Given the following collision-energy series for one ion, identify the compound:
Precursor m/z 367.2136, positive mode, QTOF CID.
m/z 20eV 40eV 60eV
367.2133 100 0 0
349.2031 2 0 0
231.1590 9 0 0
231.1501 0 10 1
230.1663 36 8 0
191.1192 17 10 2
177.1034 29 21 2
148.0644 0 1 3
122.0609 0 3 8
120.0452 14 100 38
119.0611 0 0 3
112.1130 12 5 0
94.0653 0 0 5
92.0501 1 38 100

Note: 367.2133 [C21H27N4O2+] is the top peak at low CE, replaced by 92.0501 [C6H6N+] once the energy is high.
Q: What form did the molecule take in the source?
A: [M+H]+
Q: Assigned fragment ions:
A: 231.1501 C14H19N2O+, 230.1663 C14H20N3+, 191.1192 C11H15N2O+, 177.1034 C10H13N2O+, 120.0452 C7H6NO+, 112.1130 C7H14N+, 92.0501 C6H6N+
Q: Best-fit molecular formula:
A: C21H26N4O2
Q: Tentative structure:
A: Cc1cncc(C(=O)N2CC(C)(C)N(C(=O)c3cncc(C)c3)CC2C)c1
Q: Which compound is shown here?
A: 2,2,5-trimethyl-1,4-bis(5-methylpyridine-3-carbonyl)piperazine
